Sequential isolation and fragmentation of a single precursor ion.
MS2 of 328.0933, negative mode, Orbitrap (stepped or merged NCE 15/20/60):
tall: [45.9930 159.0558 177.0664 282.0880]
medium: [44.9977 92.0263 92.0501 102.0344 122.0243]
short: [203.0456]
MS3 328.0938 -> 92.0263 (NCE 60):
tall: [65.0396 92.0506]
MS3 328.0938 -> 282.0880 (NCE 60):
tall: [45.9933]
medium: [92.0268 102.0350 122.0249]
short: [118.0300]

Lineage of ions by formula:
C16H14N3O5- -(CH2O2)-> C15H12N3O3-
Question: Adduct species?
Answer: [M+HCOO]-
Question: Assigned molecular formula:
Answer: C15H13N3O3
Question: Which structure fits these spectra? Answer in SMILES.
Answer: CN1C(=O)c2ccccc2NC1c1ccc([N+](=O)[O-])cc1
